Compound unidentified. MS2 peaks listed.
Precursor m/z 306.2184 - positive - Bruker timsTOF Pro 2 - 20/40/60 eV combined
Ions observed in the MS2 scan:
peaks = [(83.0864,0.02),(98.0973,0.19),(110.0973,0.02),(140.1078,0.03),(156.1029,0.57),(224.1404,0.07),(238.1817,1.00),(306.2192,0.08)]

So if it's [M+H]+, the molecule itself is 306.2184 - 1.0073 = 305.2111 Da.
Got 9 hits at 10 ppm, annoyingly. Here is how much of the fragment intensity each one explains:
C10H27N9S +0.4 ppm, 65%
C14H28FN3O3 -1.1 ppm, 44%
C17H27N3O2 +2.6 ppm, 100%
m/z 140.1078 -> C8H14NO+ (from C17H27N3O2); no match within C10H27N9S.
C17H27N3O2 (+2.6 ppm, RDBE 6) gives the best fit to the product ions.
Observed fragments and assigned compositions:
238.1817 C14H24NO2+, loss of C3H4N2
224.1404 C11H18N3O2+, loss of C6H10
156.1029 C8H14NO2+, loss of C9H14N2
98.0973 C6H12N+, loss of C11H16N2O2
Spectrum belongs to 2-(cyclohexyloxy)-1-{2-[(1H-pyrazol-1-yl)methyl]piperidin-1-yl}ethan-1-one (C17H27N3O2); structure given as O=C(COC1CCCCC1)N1CCCCC1Cn1cccn1.
